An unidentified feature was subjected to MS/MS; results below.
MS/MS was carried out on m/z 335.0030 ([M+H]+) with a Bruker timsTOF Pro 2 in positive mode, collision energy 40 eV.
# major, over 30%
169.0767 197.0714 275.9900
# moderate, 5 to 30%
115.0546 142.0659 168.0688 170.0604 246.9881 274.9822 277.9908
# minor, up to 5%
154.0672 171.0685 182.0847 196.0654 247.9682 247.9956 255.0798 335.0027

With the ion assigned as [M+H]+, the free molecule has mass 335.0030 - 1.0073 = 333.9957.
Elemental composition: C14H11BrN2O3, +1.3 ppm, RDBE 10.
What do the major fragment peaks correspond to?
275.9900 C12H9BrN2O+, loss of C2H3O2
274.9822 C12H8BrN2O+, loss of acetic acid (C2H4O2)
246.9881 C11H8BrN2+, loss of C3H4O3
197.0714 C12H9N2O+, loss of C2H3BrO2
169.0767 C11H9N2+, loss of C3H3BrO3
168.0688 C11H8N2+, loss of C3H4BrO3
Result: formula C14H11BrN2O3, SMILES O=C(O)COc1ccc(C=Cc2ccncn2)cc1Br
